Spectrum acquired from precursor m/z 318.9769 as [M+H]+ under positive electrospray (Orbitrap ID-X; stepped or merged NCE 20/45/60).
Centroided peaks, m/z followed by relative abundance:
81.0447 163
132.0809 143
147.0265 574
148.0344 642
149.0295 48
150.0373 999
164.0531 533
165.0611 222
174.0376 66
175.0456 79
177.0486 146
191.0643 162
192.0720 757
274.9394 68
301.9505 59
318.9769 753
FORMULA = C10H11IN2S
SMILES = Cc1sc(C)c(C2C=CNC=N2)c1I
